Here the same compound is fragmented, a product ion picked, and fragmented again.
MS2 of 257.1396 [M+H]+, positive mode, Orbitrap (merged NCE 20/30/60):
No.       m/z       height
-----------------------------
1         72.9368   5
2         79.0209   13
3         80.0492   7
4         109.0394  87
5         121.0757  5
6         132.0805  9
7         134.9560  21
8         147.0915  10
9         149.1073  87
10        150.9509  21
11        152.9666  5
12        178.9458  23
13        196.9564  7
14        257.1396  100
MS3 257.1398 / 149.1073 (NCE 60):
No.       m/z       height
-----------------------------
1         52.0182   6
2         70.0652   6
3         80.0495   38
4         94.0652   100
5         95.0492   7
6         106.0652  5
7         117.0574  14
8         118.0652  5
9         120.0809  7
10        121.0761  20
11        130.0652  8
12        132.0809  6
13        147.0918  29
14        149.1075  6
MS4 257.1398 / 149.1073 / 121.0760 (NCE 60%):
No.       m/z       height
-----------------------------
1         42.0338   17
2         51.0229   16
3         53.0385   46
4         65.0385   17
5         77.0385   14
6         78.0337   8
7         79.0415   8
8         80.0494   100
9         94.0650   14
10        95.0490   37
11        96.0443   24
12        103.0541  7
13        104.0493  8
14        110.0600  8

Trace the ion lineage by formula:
C14H17N4O+, minus C5H4N2O gives C9H13N2+, minus C2H4 gives C7H9N2+
1. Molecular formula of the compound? C14H16N4O
2. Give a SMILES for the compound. Cc1[nH]ncc1C(=O)N1CCCC1c1cccnc1
